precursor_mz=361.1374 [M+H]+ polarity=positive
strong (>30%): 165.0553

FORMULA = C16H19F3N2O4
SMILES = COc1ccc(OC)c(C(=O)N2CCCC2C(=O)NCC(F)(F)F)c1
INSTRUMENT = Bruker timsTOF Pro 2
COLLISION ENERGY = 20 eV
CCS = 177.7
